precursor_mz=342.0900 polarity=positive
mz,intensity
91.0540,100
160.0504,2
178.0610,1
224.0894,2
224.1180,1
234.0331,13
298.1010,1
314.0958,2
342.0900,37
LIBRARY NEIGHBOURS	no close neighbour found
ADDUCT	[M+H]+
NEUTRAL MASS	341.0834
FORMULA	C17H15N3O3S
FRAGMENTS	234.0331 C10H8N3O2S+, 91.0540 C7H7+
SMILES	Cc1ccn2c(=O)nc(SCC(=O)OCc3ccccc3)nc2c1
INSTRUMENT	Orbitrap ID-X
COLLISION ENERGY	20% (normalized)
